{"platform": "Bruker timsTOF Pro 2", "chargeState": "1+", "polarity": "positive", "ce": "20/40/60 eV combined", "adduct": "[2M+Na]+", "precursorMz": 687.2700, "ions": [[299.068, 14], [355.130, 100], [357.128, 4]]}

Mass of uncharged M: 332.1404
MolecularFormula: C17H21ClN4O
What's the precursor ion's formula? C34H42Cl2N8NaO2+
Determine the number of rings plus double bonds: 9
